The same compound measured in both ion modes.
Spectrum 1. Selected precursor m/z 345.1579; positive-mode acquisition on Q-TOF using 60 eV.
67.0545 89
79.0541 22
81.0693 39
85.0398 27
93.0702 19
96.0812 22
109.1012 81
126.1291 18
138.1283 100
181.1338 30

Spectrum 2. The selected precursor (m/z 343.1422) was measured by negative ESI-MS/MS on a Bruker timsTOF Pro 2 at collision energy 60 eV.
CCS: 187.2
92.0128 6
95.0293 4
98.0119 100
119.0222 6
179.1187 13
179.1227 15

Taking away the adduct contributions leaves 344.1506 from 345.1579 as [M+H]+; 344.1495 from 343.1422 as [M-H]-.
Determine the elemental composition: C17H20N4O4
Annotated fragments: from the [M-H]- precursor, 179.1187 C10H15N2O-; 98.0119 C3H2N2O2-; 92.0128 C5H2NO-
Enter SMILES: O=C1NC2(CCCCCCC2)C(=O)N1Cc1nc(-c2ccoc2)no1
